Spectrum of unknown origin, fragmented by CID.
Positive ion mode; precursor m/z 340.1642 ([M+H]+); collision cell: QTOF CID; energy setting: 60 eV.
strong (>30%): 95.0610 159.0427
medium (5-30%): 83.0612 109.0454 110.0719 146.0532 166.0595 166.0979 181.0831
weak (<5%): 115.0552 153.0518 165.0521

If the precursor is [M+H]+, then M = 340.1642 - 1.0073 = 339.1569 Da.
Of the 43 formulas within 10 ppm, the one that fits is C17H20F3N3O (+3.2 ppm, RDBE 8).
How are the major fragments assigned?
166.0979 C8H12N3O+, loss of C9H9F3
159.0427 C8H6F3+, loss of C9H15N3O
109.0454 C7H6F+, loss of C10H15F2N3O
83.0612 C4H7N2+, loss of C13H14F3NO
Observed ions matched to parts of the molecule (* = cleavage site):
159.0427 *Cc1ccc(C(F)(F)F)cc1
83.0612 *c1ccnn1C
Structure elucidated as CCC(Cc1ccc(C(F)(F)F)cc1)C(=O)NCc1ccnn1C; its formula is C17H20F3N3O.
